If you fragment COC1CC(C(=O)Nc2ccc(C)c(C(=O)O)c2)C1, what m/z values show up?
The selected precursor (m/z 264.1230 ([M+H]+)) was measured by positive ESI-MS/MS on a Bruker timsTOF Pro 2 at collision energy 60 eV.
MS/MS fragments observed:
30-100% at m/z 77.0389, 104.0497.
5-30% at m/z 79.0549, 91.0546, 93.0578, 106.0658, 115.0550, 130.0657, 132.0449, 142.0655, 143.0717, 144.0801.
